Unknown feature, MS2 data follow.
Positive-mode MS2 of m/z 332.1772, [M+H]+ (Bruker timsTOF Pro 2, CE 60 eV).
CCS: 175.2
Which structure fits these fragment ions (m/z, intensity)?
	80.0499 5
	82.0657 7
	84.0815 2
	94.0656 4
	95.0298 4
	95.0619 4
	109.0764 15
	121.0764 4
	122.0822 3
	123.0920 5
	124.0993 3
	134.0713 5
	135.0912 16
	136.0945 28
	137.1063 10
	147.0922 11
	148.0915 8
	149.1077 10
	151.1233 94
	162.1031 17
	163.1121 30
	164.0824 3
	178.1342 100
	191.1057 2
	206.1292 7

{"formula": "C18H22FN3O2", "smiles": "c12nc(C(C)C)n(C)c1CCN(C(=O)COc1ccc(F)cc1)C2"}
